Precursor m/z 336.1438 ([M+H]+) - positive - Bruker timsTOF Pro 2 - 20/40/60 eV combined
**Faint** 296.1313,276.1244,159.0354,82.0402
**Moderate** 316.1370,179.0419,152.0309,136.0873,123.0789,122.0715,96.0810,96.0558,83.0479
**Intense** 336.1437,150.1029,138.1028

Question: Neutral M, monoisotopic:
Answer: 335.1358
Question: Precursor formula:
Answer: C16H17F3N5+
Question: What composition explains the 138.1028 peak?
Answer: C7H12N3+
Question: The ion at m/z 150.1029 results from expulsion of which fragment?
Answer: C8H5F3N2
Question: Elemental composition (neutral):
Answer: C16H16F3N5
Question: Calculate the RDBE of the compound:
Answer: 10
Question: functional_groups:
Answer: aniline nitrogen; nitrile; benzene ring; trifluoromethyl
Question: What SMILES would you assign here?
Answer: N#Cc1ccc(C(F)(F)F)c(NCc2nnc3n2CCCCC3)c1
